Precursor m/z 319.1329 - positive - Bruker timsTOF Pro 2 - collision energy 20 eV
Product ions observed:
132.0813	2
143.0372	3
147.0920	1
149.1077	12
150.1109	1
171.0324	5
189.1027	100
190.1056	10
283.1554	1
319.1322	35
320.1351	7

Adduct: [M+H]+
Formula: C16H19ClN4O
Name: 2-(4-chloro-3,5-dimethyl-1H-pyrazol-1-yl)-1-[2-(pyridin-2-yl)pyrrolidin-1-yl]ethan-1-one
Smiles: Cc1nn(CC(=O)N2CCCC2c2ccccn2)c(C)c1Cl
